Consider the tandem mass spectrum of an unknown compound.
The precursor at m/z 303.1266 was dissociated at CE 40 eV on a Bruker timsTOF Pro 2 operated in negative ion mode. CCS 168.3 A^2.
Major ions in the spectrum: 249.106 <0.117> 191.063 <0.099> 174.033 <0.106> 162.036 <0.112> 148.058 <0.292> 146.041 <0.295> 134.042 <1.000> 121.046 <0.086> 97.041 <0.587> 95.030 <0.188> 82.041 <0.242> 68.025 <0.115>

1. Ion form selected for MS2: [M-H]-
2. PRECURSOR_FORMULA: C15H16FN4O2-
3. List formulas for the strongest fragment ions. 162.036 C9H5FNO-, 148.058 C9H7FN-, 146.041 C9H5FN-, 134.042 C8H5FN-, 121.046 C8H6F-, 95.030 C6H4F-, 82.041 C3H4N3-, 68.025 C2H2N3-
4. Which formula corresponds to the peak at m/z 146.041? C9H5FN-
5. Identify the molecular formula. C15H17FN4O2
6. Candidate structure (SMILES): O=C(Cn1ccnn1)NC1(c2cccc(F)c2)CCOCC1
